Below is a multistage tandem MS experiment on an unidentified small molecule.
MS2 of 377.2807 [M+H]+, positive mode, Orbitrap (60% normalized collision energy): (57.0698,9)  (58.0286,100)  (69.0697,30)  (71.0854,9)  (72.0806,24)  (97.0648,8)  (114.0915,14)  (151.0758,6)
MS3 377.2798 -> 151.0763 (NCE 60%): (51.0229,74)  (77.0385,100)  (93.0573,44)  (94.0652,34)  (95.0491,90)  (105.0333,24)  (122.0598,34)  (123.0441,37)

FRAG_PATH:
C22H37N2O3+ -(C13H26N2O)-> C9H11O2+
What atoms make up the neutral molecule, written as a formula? C22H36N2O3. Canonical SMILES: CCOc1cc(CNC2CCC(C)CC2)ccc1OCC(=O)NC(C)(C)C.
